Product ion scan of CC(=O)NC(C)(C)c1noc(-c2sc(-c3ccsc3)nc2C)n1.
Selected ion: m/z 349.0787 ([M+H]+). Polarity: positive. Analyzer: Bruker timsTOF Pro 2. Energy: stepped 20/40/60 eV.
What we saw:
30-100%	250.011
5-30%	110.007,126.968,179.994,207.006,207.991,290.042,349.080
